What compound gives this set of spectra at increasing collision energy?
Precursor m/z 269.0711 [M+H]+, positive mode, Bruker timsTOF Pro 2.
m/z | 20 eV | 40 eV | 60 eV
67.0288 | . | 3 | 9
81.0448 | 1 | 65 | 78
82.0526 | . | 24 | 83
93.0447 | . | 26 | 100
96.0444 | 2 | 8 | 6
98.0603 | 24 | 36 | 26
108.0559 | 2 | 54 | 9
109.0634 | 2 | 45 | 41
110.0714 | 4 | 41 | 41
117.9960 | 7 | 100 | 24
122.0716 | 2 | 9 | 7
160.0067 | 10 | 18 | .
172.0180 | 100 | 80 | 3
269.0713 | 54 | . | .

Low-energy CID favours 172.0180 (C5H6N3O2S+), whereas high-energy CID favours 93.0447 (C5H5N2+).
fragments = 172.0180 C5H6N3O2S+; 160.0067 C5H6NO3S+; 117.9960 C3H4NO2S+; 110.0714 C5H8N3+; 108.0559 C5H6N3+; 98.0603 C5H8NO+; 93.0447 C5H5N2+; 81.0448 C4H5N2+
formula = C10H12N4O3S
smiles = Cc1ccnc(NS(=O)(=O)c2c(C)noc2C)n1
